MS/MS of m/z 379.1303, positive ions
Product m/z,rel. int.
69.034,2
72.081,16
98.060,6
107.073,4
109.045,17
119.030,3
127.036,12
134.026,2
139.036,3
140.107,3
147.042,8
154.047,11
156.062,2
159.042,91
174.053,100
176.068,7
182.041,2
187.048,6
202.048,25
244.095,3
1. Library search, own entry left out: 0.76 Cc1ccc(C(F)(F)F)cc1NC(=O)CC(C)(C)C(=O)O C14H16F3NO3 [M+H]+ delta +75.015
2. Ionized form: [M+H]+
3. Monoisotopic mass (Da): 378.1225
4. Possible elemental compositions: C14H16ClFN10 (-0.5 ppm), C16H21F3N2O3S (+1.4 ppm), C14H24ClN4O4P (+1.7 ppm), C12H25Cl2FN4O4 (-1.8 ppm), C13H25F2O8P (-6.6 ppm); 137 CHNOPSFCl formulas within 10 ppm
5. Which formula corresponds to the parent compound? C16H21F3N2O3S
6. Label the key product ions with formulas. 202.048 C9H7F3NO+, 176.068 C8H9F3N+, 174.053 C8H7F3N+, 159.042 C8H6F3+, 154.047 C8H6F2N+, 147.042 C7H6F3+, 127.036 C7H5F2+, 72.081 C4H10N+
7. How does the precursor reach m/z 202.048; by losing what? C7H15NO2S
8. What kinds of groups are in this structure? amide; sulfonamide; benzene ring; pyrrolidine; trifluoromethyl
9. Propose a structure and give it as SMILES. Cc1cc(NC(=O)CCCS(=O)(=O)N2CCCC2)cc(C(F)(F)F)c1
10. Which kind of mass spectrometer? Bruker timsTOF Pro 2
11. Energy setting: 60 eV
12. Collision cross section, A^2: 184.9
